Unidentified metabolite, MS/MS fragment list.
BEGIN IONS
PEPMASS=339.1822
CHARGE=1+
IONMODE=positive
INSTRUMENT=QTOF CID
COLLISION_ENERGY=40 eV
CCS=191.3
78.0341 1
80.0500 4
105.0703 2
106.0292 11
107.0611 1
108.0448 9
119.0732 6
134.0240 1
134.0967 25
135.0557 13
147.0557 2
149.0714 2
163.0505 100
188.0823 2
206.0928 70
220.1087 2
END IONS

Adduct [M+H]+ -> M = 339.1822 - 1.0073 = 338.1749 Da
Candidates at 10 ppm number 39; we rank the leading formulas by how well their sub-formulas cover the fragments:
C16H23FN4O3 -1.5 ppm, 100%
C19H22N4O2 +1.9 ppm, 100%
C16H26N4O2S -8.1 ppm, 100%
C17H27N2O3P -3.0 ppm, 70%
Candidate C19H22N4O2 preferred (+1.9 ppm, RDBE 11); candidates such as C16H23FN4O3 achieve the same coverage only with more heteroatom kinds.
Fragment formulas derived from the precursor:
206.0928 C10H12N3O2+, loss of C9H11N
163.0505 C8H7N2O2+, loss of C11H16N2
135.0557 C7H7N2O+, loss of C12H16N2O
134.0967 C9H12N+, loss of C10H11N3O2
119.0732 C8H9N+, loss of C11H14N3O2
108.0448 C6H6NO+, loss of C13H17N3O
106.0292 C6H4NO+, loss of C13H19N3O
80.0500 C5H6N+, loss of C14H17N3O2
Bond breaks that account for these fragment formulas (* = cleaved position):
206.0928 *CCN(*)C(=O)c1ccc(C(=O)NC)nc1
163.0505 *C(=O)c1ccc(C(=O)NC)nc1
135.0557 *c1ccc(C(=O)NC)nc1
134.0967 *C(CN(*)C)c1ccccc1
Spectrum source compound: CNC(=O)c1ccc(C(=O)N2CCN(C)CC2c2ccccc2)cn1, C19H22N4O2.
